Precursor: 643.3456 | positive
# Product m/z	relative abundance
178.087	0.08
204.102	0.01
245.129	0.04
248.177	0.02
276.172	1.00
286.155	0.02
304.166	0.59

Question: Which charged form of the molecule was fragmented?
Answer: [2M+H]+
Question: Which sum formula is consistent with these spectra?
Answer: C16H23N3O4
Question: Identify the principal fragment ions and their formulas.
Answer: 304.166 C16H22N3O3+; 276.172 C15H22N3O2+; 178.087 C10H12NO2+
Question: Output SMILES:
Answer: CC(C)Cc1cc(C(=O)N2CCN(C)C(=O)C2CO)cc(O)n1
Question: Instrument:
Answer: Bruker timsTOF Pro 2
Question: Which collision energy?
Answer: 60 eV
Question: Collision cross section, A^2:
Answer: 247.8
